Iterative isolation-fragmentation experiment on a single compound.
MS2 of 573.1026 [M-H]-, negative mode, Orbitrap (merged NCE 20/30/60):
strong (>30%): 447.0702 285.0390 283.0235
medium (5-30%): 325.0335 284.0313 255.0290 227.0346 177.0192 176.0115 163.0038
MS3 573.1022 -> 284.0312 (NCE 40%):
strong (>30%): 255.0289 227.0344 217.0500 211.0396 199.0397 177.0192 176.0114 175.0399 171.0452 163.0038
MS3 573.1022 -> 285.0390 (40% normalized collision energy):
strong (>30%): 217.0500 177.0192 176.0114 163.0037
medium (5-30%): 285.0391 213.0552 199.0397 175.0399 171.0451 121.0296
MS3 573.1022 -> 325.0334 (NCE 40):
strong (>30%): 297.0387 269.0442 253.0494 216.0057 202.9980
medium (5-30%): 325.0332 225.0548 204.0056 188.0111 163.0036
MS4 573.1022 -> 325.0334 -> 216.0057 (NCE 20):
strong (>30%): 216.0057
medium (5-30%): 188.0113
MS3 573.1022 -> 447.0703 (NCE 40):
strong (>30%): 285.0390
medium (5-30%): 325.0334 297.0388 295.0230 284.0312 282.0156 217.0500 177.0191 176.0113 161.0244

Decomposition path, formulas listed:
C30H21O12- -(C15H13O6)-> C15H8O6-
C30H21O12- -(C15H12O6)-> C15H9O6-
C30H21O12- -(C13H12O5)-> C17H9O7- -(C6H5O2)-> C11H4O5-
C30H21O12- -(C6H6O3)-> C24H15O9-
Q: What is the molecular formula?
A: C30H22O12
Q: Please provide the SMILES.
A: O=C1Oc2cc(O)c3c(c2C12c1c(O)cc(O)cc1OC2c1ccc(O)c(O)c1)OC(c1ccc(O)c(O)c1)C(O)C3
